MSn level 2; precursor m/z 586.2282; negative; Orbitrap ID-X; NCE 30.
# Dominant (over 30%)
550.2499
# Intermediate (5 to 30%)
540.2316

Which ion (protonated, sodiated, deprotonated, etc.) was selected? [M+Cl]-
Formulas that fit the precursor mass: C31H39Cl2N5 (+1.0 ppm), C23H37ClF3N7O3 (-1.9 ppm), C18H43ClFN9O3S2 (-2.7 ppm), C22H42F4N3O4PS (+3.3 ppm), C23H42N3O10P (-3.6 ppm); 163 CHNOPSFCl formulas within 5 ppm
Assigned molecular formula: C31H39Cl2N5
What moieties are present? tertiary amine; benzene ring; pyridine; aryl chloride
Identify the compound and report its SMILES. CN(CCCCCCNc1ccnc2cc(Cl)ccc12)CCCCCCNc1ccnc2cc(Cl)ccc12
